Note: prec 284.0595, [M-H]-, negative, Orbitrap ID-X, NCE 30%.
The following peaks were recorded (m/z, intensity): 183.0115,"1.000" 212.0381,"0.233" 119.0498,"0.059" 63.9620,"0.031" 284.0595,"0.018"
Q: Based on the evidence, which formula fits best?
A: C12H15NO5S
Q: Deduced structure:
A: C1Cc2cc(S(=O)(=O)N(C)C(C)C(=O)O)ccc2O1
